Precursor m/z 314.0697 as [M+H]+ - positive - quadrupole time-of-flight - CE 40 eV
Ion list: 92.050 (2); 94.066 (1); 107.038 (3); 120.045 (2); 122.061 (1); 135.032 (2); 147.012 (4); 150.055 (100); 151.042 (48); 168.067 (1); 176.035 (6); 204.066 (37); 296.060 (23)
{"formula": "C13H15NO6S", "smiles": "c1(OC)cc(NC(=O)C2CCCS2(=O)=O)ccc1C(=O)O", "name": "4-(1,1-dioxo-1lambda6-thiolane-2-amido)-2-methoxybenzoic acid"}
